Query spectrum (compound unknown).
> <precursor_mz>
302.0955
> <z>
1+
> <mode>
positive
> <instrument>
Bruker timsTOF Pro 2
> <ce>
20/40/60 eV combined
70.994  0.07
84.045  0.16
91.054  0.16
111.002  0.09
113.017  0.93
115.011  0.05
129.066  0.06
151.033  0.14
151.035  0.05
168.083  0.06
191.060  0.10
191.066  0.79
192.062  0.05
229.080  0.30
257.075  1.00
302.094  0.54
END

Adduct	[M+H]+
Neutral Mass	301.0885
Precursor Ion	C15H16N3O2S+
Fragments	257.075 C14H13N2OS+, 229.080 C13H13N2S+, 191.066 C10H11N2S+, 113.017 C4H5N2S+, 91.054 C7H7+
Neutral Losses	CH3NO (formamide (or NH3 + CO)) to 257.075
Diagnostic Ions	91.054 = benzyl/tropylium
Formula	C15H15N3O2S
Rdbe	10
Groups	amide; lactam; benzene ring; thiazole
Smiles	O=C1CCC(C(=O)Nc2nc(Cc3ccccc3)cs2)N1
